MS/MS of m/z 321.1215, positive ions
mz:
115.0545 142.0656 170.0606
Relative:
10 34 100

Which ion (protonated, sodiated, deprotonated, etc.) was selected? [M+H-NH3]+
Monoisotopic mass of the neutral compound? 337.1402
What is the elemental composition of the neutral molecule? C17H18F3N3O
Elemental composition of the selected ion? C17H16F3N2O+
Annotated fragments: 170.0606 C11H8NO+, 142.0656 C10H8N+
Proposed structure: Cc1ccc2cccc(C(=O)N3CC(N)CCC3C(F)(F)F)c2n1
Instrument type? Bruker timsTOF Pro 2
Collision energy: 40 eV
Collision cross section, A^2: 167.2
